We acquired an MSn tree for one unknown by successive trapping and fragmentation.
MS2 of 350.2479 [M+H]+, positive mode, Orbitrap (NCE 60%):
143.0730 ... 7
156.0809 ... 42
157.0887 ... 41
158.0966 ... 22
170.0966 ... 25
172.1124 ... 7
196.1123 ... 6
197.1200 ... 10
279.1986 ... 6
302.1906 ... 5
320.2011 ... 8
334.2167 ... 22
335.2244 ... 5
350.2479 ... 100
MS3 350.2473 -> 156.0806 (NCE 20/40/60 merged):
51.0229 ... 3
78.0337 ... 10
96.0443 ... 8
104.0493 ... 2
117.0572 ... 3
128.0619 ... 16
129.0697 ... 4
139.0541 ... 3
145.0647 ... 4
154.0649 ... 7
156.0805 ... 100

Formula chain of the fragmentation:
C24H32NO+ -(C13H22O)-> C11H10N+
Formula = C24H31NO
Smiles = CC12CCC(O)CC1=CCC1C2CCC2(C)C(c3cccnc3)=CCC12
Name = Abiraterone
